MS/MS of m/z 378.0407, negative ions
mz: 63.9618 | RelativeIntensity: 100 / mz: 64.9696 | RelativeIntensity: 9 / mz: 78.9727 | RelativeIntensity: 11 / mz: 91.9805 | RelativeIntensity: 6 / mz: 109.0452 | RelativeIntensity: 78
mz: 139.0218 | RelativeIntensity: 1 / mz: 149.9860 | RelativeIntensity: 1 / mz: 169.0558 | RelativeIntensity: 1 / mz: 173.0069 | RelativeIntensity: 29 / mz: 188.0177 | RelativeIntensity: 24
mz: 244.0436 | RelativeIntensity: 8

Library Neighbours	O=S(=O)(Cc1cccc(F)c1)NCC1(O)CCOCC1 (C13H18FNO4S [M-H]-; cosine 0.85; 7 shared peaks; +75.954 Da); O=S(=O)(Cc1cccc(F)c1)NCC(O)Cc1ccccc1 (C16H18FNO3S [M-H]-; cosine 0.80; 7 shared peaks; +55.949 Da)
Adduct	[M+Cl]-
Candidate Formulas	C15H18FNO3S2 (+0.2 ppm), C11H15F2NO9 (-0.6 ppm), C10H11ClFN9O2 (+1.4 ppm), C9H15ClF5N3O3 (-2.7 ppm); 45 CHNOPSFCl formulas within 5 ppm
Formula	C15H18FNO3S2
Smiles	CC(O)(CNS(=O)(=O)Cc1cccc(F)c1)Cc1ccsc1
Instrument	Orbitrap ID-X
Collision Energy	NCE 60
